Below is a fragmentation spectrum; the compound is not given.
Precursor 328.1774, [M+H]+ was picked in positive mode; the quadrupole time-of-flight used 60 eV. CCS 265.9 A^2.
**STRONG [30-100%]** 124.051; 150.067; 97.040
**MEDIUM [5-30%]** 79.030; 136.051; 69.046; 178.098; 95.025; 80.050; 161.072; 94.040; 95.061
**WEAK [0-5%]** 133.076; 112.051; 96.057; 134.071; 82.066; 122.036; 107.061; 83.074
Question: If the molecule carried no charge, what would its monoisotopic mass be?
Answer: 327.1695
Question: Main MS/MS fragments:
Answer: 150.067 C7H8N3O+, 124.051 C5H6N3O+, 97.040 C4H5N2O+
Question: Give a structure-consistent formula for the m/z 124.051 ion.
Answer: C5H6N3O+
Question: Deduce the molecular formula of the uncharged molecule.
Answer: C17H21N5O2
Question: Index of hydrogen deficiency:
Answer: 10
Question: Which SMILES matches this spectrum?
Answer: C1CC(Oc2cnccn2)CCN1c1nccnc1OC1CCC1
